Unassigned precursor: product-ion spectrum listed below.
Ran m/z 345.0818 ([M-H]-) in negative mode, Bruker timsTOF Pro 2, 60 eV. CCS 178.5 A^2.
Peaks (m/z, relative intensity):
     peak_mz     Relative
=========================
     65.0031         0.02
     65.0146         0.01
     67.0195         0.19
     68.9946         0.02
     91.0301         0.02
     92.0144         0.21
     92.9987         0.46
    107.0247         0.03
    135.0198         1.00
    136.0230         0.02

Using [M-H]-, the arithmetic 345.0818 + 1.0073 gives 346.0891 Da for M.
formula_candidates=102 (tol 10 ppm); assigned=C13H13F3N4O4; error=+0.5 ppm; rdbe=8
Working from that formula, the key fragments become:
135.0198 C6H3N2O2-, loss of C7H9F3N2O2
107.0247 C5H3N2O-, loss of C8H9F3N2O3
92.9987 C5HO2-, loss of C8H11F3N4O2
92.0144 C5H2NO-, loss of C8H10F3N3O3
67.0195 C4H3O-, loss of C9H9F3N4O3
Putative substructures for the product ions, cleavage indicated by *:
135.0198 *c1noc(-c2ccco2)n1
67.0195 *c1ccco1
Conclusion: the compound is CC(C)(NC(=O)C(F)(F)F)C(=O)NCc1noc(-c2ccco2)n1, formula C13H13F3N4O4.
